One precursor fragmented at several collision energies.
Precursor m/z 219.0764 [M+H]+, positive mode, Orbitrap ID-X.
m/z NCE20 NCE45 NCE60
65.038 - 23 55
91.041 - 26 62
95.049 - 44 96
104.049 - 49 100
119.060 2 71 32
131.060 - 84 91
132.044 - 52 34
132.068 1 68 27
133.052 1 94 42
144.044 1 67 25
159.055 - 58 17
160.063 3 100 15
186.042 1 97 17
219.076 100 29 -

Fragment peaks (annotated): 186.042 C10H6N2O2+, 160.063 C9H8N2O+, 159.055 C9H7N2O+, 144.044 C9H6NO+, 132.068 C8H8N2+, 131.060 C8H7N2+. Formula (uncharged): C11H10N2O3. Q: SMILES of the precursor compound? n1cc(C(=O)O)c(OC)n1-c1ccccc1.
